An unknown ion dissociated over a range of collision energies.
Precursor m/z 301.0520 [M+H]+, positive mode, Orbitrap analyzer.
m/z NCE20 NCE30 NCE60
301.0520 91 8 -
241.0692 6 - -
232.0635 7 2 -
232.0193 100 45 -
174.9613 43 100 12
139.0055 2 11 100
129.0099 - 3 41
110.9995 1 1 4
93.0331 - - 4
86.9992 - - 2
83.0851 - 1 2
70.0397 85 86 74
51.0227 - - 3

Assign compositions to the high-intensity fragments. 232.0193 C9H11ClNO2S+; 174.9613 C6H4ClO2S+; 70.0397 C2H4N3+. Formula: C11H13ClN4O2S. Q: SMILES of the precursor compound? CC(CNS(=O)(=O)c1ccc(Cl)cc1)n1cncn1.
